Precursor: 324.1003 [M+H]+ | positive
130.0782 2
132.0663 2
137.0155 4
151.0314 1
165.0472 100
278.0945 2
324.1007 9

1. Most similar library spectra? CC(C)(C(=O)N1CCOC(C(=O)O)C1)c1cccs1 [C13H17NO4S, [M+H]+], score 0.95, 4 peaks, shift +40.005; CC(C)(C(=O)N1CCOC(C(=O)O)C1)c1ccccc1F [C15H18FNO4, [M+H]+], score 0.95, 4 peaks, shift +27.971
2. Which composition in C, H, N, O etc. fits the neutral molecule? C16H18ClNO4
3. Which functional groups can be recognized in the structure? carboxylic acid, amide, benzene ring, morpholine, aryl chloride
4. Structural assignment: O=C(O)C1CN(C(=O)C2(c3ccc(Cl)cc3)CCC2)CCO1
5. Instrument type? Bruker timsTOF Pro 2
6. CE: 20 eV
7. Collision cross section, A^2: 169.7
